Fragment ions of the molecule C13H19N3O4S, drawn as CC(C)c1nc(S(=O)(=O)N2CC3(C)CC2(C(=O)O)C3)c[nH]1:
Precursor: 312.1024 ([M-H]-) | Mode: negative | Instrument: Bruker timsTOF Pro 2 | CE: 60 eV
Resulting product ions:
strong (>30%): 65.015 77.966 108.069 109.041 109.077 124.064
medium (5-30%): 94.054
Ion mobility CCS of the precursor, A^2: 166.4
